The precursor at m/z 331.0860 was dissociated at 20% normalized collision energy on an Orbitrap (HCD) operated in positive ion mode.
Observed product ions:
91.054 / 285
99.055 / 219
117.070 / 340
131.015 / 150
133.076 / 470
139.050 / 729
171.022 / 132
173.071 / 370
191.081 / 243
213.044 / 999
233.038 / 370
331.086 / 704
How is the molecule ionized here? [M+H]+
Which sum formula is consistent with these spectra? C15H14N4O3S
Elucidated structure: Cc1cc(NC(=O)CSc2nnc(Cc3ccccc3)o2)no1
